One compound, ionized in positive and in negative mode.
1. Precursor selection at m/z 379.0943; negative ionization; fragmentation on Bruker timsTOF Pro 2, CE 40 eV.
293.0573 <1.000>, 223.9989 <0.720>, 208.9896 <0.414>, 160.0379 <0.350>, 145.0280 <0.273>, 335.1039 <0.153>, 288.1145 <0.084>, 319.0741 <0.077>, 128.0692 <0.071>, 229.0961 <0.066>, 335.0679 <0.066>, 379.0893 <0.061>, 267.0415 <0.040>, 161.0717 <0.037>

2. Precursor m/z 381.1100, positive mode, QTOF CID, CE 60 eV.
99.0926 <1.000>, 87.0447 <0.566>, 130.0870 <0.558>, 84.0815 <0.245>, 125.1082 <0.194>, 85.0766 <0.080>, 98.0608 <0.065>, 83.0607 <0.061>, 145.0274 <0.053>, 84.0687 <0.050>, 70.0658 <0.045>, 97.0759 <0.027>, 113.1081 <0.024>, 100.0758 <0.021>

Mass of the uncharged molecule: 380.1016 from 379.0943 as [M-H]-, 380.1027 from 381.1100 as [M+H]+.
Candidate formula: C15H19F3N2O4S. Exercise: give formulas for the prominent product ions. from the [M+H]+ precursor, 130.0870 C6H12NO2+, 125.1082 C7H13N2+, 99.0926 C5H11N2+, 87.0447 C4H7O2+, 84.0815 C5H10N+. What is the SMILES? O=C(O)CCCN1CCN(S(=O)(=O)c2cccc(C(F)(F)F)c2)CC1. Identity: 4-{4-[3-(trifluoromethyl)benzenesulfonyl]piperazin-1-yl}butanoic acid.
